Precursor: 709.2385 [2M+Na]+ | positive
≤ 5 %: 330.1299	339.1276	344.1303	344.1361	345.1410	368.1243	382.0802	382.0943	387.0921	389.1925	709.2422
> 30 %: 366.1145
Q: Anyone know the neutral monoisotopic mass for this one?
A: 343.1242
Q: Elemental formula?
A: C19H21NO3S
Q: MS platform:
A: Bruker timsTOF Pro 2
Q: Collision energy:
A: 20 eV
Q: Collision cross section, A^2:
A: 289.4
